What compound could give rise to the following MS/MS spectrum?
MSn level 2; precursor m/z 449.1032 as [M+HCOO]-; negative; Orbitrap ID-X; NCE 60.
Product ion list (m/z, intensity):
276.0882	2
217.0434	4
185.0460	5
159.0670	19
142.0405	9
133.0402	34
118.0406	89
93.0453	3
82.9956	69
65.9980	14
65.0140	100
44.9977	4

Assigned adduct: [M+HCOO]-. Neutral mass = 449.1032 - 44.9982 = 404.1050 Da.
102 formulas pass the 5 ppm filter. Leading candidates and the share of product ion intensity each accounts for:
C12H20N8O4S2 +0.3 ppm, 100%
C15H17ClN10S +0.8 ppm, 100%
C17H14F2N6O4 +1.3 ppm, 100%
C20H16N6O2S -1.4 ppm, 100%
C14H15F3N6O5 -1.5 ppm, 100%
C20H16N6O2S and C12H20N8O4S2 explain the fragments about equally well. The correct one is C20H16N6O2S (-1.4 ppm, RDBE 16).
Peak-by-peak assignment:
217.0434 C11H9N2OS-, loss of C10H8N4O3
133.0402 C7H5N2O-, loss of C14H12N4O3S
82.9956 C4H3S-, loss of C17H14N6O4
65.0140 C3HN2-, loss of C18H16N4O4S
Structure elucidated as N(C(=O)c1cccs1)c1cccc(NC(=O)c2cnn(-c3ccccn3)c2N)c1; its formula is C20H16N6O2S.
